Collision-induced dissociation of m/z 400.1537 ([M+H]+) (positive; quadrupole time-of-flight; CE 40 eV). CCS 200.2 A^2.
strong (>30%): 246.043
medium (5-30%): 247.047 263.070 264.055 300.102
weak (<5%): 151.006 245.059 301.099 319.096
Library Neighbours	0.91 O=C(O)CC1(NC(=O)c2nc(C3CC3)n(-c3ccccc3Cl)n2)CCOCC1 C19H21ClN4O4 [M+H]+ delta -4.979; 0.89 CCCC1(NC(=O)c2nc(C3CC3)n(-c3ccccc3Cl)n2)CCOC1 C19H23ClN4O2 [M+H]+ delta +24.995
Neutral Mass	399.1462
Candidate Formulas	C20H22ClN5O2 (+0.6 ppm), C18H21ClF3N5 (+6.7 ppm), C13H21N9O4S (+6.8 ppm); 116 CHNOPSFCl formulas within 10 ppm
Formula	C20H22ClN5O2
Precursor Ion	C20H23ClN5O2+
Groups	amide, benzene ring, aryl chloride
Smiles	O=C(NC1CN(C(=O)c2nc(C3CC3)n(-c3ccccc3Cl)n2)C1)C1CCC1
